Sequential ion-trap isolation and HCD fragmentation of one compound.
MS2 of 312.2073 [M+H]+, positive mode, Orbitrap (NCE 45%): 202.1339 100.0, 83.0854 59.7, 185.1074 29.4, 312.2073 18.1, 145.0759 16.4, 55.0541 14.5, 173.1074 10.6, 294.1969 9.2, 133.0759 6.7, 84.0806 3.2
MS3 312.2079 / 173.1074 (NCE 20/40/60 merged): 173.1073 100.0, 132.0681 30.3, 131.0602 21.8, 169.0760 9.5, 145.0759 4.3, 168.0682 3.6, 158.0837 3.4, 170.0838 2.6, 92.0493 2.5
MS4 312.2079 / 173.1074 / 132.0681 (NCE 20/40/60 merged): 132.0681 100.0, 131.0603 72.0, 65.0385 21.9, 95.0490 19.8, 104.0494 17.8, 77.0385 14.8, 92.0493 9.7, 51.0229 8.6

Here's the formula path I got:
C19H26N3O+, minus C8H13NO gives C11H13N2+, minus C3H5 gives C8H8N2+
- What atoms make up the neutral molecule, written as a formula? C19H25N3O
- Output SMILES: O=C(C1CCCCC1)N1CCCC(c2nc3ccccc3[nH]2)C1
